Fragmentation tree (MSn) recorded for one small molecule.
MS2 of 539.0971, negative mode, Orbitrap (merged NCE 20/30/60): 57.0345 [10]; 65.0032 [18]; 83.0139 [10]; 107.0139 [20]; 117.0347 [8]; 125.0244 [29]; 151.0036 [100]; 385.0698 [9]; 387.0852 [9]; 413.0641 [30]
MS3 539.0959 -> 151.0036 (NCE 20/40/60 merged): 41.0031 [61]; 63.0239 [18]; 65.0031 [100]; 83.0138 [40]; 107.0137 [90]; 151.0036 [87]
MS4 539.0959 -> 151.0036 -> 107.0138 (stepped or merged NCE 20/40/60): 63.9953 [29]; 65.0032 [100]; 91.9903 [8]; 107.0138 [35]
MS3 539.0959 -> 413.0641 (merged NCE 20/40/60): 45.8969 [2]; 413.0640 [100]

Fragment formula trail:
C30H19O10- -(C23H16O6)-> C7H3O4- -(CO2)-> C6H3O2-
C30H19O10- -(C6H6O3)-> C24H13O7-
Adduct: [M-H]-
Formula: C30H20O10
Class: Phenylpropanoids and polyketides > Flavonoids > Biflavonoids and polyflavonoids
Smiles: O=C1c2c(O)cc(O)cc2OC(c2ccc(O)cc2)C1c1c(O)cc(O)c2c(=O)cc(-c3ccc(O)cc3)oc12
Name: Volkensiflavone
